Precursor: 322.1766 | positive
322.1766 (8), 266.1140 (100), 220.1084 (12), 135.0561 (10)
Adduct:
[M+H]+
Which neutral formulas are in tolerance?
C16H23N3O4 (+1.5 ppm), C9H20F5N7 (-2.2 ppm), C9H20FN9O3 (+6.3 ppm), C12H19N9O2 (+9.8 ppm); 26 CHNOPSFCl formulas within 10 ppm
Formula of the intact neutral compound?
C16H23N3O4
Top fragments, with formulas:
266.1140 C12H16N3O4+, 220.1084 C11H14N3O2+, 135.0561 C7H7N2O+
Rings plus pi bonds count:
7
Tentative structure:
CC(C)(C)n1nc(C(=O)N2CCOC(C(=O)O)C2)cc1C1CC1
Instrument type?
Bruker timsTOF Pro 2
Collision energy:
20 eV
Collision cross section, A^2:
174.6
